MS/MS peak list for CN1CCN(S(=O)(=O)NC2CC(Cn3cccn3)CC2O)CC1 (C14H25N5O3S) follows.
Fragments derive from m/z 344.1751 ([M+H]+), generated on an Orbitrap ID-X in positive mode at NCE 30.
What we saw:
101.1069 100 C5H13N2+
163.0532 35 C5H11N2O2S+
154.0493 9
99.0911 6 C5H11N2+
109.0394 5
183.0109 4
